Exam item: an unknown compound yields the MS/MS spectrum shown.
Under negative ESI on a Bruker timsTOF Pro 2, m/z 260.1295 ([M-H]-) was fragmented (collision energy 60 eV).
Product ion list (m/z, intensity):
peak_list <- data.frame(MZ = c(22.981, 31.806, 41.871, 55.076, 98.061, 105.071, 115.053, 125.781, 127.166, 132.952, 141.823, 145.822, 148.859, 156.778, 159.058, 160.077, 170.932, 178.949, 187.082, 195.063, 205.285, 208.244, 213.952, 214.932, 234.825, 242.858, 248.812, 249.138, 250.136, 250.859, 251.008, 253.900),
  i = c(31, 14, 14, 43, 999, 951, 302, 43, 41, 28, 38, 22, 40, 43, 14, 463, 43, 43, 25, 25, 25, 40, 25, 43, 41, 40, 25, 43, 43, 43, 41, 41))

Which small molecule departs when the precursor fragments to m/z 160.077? C5H8O2
Anyone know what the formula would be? C15H19NO3
Enter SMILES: Cc1cccc(C(=O)N(CC(=O)O)CC2CC2)c1C
Any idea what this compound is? 2-[N-(cyclopropylmethyl)-1-(2,3-dimethylphenyl)formamido]acetic acid
